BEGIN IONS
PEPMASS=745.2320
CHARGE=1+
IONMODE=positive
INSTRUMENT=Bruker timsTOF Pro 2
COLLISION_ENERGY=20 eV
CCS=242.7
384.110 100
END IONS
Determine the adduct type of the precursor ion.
[2M+Na]+
Identify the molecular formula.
C16H19N5O3S
